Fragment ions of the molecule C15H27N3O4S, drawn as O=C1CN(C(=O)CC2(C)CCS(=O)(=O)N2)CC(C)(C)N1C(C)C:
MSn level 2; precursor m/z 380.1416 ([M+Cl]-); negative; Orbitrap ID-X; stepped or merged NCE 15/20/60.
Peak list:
strong (>30%): 132.0119 [C4H6NO2S-] 344.1644 [C15H26N3O4S-] 380.1413
medium (5-30%): 44.9980 63.9623 [O2S-] 68.0505 [C4H6N-] 169.1354 211.1452 [C11H19N2O2-]
